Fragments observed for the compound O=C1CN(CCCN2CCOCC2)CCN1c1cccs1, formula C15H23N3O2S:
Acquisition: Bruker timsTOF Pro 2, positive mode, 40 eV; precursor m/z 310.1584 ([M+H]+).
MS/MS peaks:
167.064	999 (C8H11N2S+)
100.076	926 (C5H10NO+)
128.107	717 (C7H14NO+)
223.090	433 (C11H15N2OS+)
195.059	139 (C9H11N2OS+)
126.037	117 (C6H8NS+)
140.053	53 (C7H10NS+)
169.080	50 (C8H13N2S+)
